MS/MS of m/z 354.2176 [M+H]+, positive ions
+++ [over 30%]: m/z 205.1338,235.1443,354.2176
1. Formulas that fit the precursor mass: C21H27N3O2 (0.0 ppm), C13H29ClFN7O (-0.8 ppm), C13H31N5O4S (+1.8 ppm), C16H28ClN7 (+2.4 ppm); 14 CHNOPSFCl formulas within 5 ppm
2. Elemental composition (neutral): C21H27N3O2
3. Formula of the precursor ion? C21H28N3O2+
4. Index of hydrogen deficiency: 10
5. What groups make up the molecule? amide; alcohol; benzene ring; pyridine
6. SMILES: CCC(CC)(CO)CNc1ncccc1C(=O)N1CCc2ccccc21
7. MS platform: Orbitrap ID-X
8. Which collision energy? NCE 20
